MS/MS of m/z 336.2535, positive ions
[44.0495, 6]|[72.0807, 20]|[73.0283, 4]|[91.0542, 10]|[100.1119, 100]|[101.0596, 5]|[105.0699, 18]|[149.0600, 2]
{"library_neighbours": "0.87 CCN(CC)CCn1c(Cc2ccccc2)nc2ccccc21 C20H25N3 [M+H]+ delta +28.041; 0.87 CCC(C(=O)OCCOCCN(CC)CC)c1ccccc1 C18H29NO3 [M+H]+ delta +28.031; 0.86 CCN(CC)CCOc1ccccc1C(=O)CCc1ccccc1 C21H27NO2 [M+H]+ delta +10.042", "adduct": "[M+H]+", "candidate_formulas": "C20H33NO3 (+0.5 ppm), C18H35F2NS (+1.2 ppm), C14H34N5O2P (+3.6 ppm); 6 CHNOPSFCl formulas within 5 ppm", "formula": "C20H33NO3", "precursor_ion": "C20H34NO3+", "name": "Oxeladin", "smiles": "CCN(CC)CCOCCOC(=O)C(CC)(CC)c1ccccc1", "instrument": "Orbitrap ID-X", "collision_energy": "NCE 45"}
